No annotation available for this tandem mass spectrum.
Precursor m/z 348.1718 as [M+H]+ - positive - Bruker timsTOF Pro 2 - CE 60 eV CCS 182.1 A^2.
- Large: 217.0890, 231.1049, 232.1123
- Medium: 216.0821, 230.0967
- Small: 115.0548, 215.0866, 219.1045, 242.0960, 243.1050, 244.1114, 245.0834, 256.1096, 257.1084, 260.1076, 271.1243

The [M+H]+ assignment implies a neutral mass of 348.1718 - 1.0073 = 347.1645 Da.
Candidates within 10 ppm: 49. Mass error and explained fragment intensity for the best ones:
C21H21N3O2 +3.3 ppm, 100%
C13H22F5N3O2 +3.8 ppm, 98%
C13H25N5O4S +5.2 ppm, 99%
C16H19F2N7 -7.1 ppm, 96%
C14H18FN9O +7.7 ppm, 100%
Candidate C21H21N3O2 preferred (+3.3 ppm, RDBE 13); candidates such as C14H18FN9O achieve the same coverage only with more heteroatom kinds.
Working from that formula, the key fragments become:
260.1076 C18H14NO+, loss of C3H8N2O
243.1050 C18H13N+, loss of C3H9N2O2
232.1123 C17H14N+, loss of C4H8N2O2
231.1049 C17H13N+, loss of C4H9N2O2
230.0967 C17H12N+, loss of C4H10N2O2
219.1045 C16H13N+, loss of C5H9N2O2
217.0890 C16H11N+, loss of C5H11N2O2
216.0821 C16H10N+, loss of C5H12N2O2
215.0866 C17H11+, loss of C4H11N3O2
Fragment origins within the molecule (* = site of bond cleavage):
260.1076 *C(=O)Cc1c(-c2ccccc2)nc2ccccc2c1C
232.1123 *Cc1c(-c2ccccc2)nc2ccccc2c1C
231.1049 *Cc1c(-c2ccccc2)nc2ccccc2c1C
230.0967 *Cc1c(-c2ccccc2)nc2ccccc2c1C
Result: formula C21H21N3O2, SMILES Cc1c(CC(=O)N(C)CC(N)=O)c(-c2ccccc2)nc2ccccc12
